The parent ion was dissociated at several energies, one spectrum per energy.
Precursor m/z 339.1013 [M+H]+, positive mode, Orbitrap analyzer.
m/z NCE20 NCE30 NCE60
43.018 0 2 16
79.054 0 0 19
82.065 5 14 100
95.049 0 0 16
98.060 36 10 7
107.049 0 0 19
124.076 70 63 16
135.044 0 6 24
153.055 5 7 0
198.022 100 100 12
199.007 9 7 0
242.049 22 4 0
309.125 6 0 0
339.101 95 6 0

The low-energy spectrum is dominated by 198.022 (C8H8NO3S+), the high-energy spectrum by 82.065 (C5H8N+).
For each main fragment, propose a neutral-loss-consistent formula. 242.049 C10H12NO4S+, 198.022 C8H8NO3S+, 135.044 C8H7O2+, 124.076 C7H10NO+, 107.049 C7H7O+, 98.060 C5H8NO+, 95.049 C6H7O+, 82.065 C5H8N+
Molecular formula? C15H18N2O5S
SMILES: Cc1cc(C(=O)O)ccc1S(=O)(=O)NC(C)c1c(C)noc1C
